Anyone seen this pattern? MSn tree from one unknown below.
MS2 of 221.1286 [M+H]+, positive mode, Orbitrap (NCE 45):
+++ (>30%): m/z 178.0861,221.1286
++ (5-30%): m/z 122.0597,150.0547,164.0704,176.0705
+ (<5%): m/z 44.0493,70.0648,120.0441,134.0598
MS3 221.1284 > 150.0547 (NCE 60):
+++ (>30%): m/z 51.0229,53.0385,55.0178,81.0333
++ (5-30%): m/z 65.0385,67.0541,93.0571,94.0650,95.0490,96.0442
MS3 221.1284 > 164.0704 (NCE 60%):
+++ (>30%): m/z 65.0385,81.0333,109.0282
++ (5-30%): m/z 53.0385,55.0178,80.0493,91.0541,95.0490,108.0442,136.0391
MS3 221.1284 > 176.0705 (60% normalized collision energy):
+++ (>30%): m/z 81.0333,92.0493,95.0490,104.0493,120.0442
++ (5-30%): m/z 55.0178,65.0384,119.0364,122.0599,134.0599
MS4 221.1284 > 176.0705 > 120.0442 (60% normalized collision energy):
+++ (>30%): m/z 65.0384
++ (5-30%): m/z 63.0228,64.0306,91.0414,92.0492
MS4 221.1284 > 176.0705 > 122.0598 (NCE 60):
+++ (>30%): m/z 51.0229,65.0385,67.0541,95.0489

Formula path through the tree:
C12H17N2O2+ -(C4H9N)-> C8H8NO2+
C12H17N2O2+ -(C3H7N)-> C9H10NO2+
C12H17N2O2+ -(C2H7N)-> C10H10NO2+ -(C3H4O)-> C7H6NO+
C12H17N2O2+ -(C2H7N)-> C10H10NO2+ -(C3H2O)-> C7H8NO+
Elemental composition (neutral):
C12H16N2O2
Chemical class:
Diazinanes / Piperazines
Q: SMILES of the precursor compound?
C1CNCCN1c1cccc2c1OCCO2
Compound:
Eltoprazine
